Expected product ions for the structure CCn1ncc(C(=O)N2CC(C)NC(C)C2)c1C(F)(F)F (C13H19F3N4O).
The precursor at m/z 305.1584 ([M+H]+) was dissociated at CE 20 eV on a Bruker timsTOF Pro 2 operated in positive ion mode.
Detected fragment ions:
data <- data.frame(mz = c(191.043, 305.158, 285.153, 248.101, 288.132, 163.012),
  intensity = c(100, 73, 34, 20, 7, 3))
